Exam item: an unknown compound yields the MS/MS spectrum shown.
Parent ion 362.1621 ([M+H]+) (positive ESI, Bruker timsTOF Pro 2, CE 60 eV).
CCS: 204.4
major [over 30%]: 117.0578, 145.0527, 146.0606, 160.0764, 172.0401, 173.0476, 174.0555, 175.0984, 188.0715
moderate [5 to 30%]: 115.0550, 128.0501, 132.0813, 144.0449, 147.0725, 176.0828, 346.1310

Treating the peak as [M+H]+ leaves a neutral of 362.1621 - 1.0073 = 361.1548 Da.
Formula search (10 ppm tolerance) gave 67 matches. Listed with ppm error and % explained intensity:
C17H20FN5O3 -0.5 ppm, 97%
C12H21ClFN9O +1.8 ppm, 95%
C20H19N5O2 +2.6 ppm, 99%
Tie-break: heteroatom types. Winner C20H19N5O2 (+2.6 ppm, RDBE 14); runner-up C17H20FN5O3 needs more element kinds.
Which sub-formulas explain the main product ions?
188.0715 C11H10NO2+, loss of C9H10N4
175.0984 C9H11N4+, loss of C11H9NO2
174.0555 C10H8NO2+, loss of C10H12N4
172.0401 C10H6NO2+, loss of C10H14N4
160.0764 C10H10NO+, loss of C10H10N4O
146.0606 C9H8NO+, loss of C11H12N4O
144.0449 C9H6NO+, loss of C11H14N4O
132.0813 C9H10N+, loss of C11H10N4O2
117.0578 C8H7N+, loss of C12H13N4O2
The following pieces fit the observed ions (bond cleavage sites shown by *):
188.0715 *C(=O)c1ccc2c(c1)C(C)(C)C(=O)N2
175.0984 *Nc1ccc(-c2nc(C)n[nH]2)cc1
160.0764 *c1ccc2c(c1)C(C)(C)C(=O)N2
Conclusion: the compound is Cc1n[nH]c(-c2ccc(NC(=O)c3ccc4c(c3)C(C)(C)C(=O)N4)cc2)n1, formula C20H19N5O2.
